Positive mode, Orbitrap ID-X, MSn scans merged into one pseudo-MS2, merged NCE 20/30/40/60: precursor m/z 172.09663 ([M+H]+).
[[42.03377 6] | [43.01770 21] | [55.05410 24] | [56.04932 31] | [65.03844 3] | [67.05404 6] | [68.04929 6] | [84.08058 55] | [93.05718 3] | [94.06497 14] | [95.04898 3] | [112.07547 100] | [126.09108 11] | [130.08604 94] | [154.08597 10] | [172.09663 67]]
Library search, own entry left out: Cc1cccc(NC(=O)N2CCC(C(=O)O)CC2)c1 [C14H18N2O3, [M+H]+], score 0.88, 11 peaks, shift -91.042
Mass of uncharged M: 171.0895
State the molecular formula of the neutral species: C8H13NO3
Main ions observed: 130.08604 C6H12NO2+, 112.07547 C6H10NO+, 84.08058 C5H10N+
Putative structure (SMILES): CC(=O)N1CCC(C(=O)O)CC1
